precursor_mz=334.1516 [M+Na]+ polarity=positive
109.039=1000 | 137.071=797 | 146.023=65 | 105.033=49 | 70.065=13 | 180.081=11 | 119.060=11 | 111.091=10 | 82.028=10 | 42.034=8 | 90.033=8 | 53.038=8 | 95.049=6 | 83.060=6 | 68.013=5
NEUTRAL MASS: 311.1634
CANDIDATE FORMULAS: C13H21F4N3O (+1.0 ppm), C15H25ClF3N (-1.2 ppm), C18H21N3O2 (-3.2 ppm); 13 CHNOPSFCl formulas within 5 ppm
FORMULA: C18H21N3O2
FRAGMENTS: 146.023 C8H4NO2+; 109.039 C5H5N2O+; 105.033 C7H5O+
INSTRUMENT: Orbitrap ID-X
COLLISION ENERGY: 60% (normalized)
